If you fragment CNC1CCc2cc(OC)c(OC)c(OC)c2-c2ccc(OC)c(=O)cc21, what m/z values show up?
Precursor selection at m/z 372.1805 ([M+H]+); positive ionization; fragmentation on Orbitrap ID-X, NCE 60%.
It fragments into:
44.0492	20 <C2H6N+>
56.0491	15 <C3H6N+>
223.0751	15 <C15H11O2+>
224.0829	32 <C15H12O2+>
227.0701	26
235.0752	19 <C16H11O2+>
236.0827	17 <C16H12O2+>
239.1065	41 <C16H15O2+>
241.0857	30 <C15H13O3+>
251.0701	24 <C16H11O3+>
251.1058	21 <C17H15O2+>
252.0778	31 <C16H12O3+>
255.0651	32 <C15H11O4+>
255.1012	21 <C16H15O3+>
267.1014	100 <C17H15O3+>
270.0885	20 <C16H14O4+>
283.0965	29 <C17H15O4+>
285.1123	15 <C17H17O4+>
295.0961	24 <C18H15O4+>
